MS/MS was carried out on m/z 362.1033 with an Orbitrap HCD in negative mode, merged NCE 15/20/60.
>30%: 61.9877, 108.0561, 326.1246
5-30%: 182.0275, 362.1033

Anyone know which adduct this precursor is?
[M+Cl]-
If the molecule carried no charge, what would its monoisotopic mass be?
327.1331
Deduce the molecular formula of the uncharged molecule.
C16H17N5O3
Annotated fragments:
326.1246 C16H16N5O3-, 108.0561 C5H6N3-
Structural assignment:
O=C(Nc1ccc2c(c1)OCO2)N1CC(n2cc(C3CC3)nn2)C1
